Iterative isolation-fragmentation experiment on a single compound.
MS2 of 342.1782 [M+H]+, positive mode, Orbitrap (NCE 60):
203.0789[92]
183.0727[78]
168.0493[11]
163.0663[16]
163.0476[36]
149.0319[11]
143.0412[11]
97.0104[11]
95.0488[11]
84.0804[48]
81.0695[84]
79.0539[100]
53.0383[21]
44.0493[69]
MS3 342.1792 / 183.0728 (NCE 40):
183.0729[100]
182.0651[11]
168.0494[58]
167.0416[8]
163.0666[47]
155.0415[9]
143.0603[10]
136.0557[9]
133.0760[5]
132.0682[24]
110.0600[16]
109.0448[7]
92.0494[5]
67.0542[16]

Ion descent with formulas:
C17H23F3N3O+, minus C8H14FNO gives C9H9F2N2+
formula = C17H22F3N3O
smiles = C(C#C)CCCC(=O)N(C)CC1CCc2nc(C(F)(F)F)cn2C1
